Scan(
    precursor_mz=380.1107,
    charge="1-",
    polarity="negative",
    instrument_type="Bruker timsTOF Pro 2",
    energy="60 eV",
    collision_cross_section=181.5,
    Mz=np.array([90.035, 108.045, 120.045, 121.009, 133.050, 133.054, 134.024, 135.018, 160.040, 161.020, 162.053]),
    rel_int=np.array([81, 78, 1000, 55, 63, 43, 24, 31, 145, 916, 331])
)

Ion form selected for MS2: [M-H]-. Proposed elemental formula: C19H18F3NO4. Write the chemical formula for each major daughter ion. 160.040 C9H6NO2-, 120.045 C7H6NO-, 90.035 C6H4N-. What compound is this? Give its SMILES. O=C1CCc2ccc(OCC(O)COc3ccccc3C(F)(F)F)cc2N1.
